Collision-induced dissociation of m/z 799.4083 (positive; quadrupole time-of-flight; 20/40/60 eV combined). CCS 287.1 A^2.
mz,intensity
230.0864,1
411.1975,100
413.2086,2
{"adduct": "[2M+Na]+", "formula": "C18H27F3N4O2"}
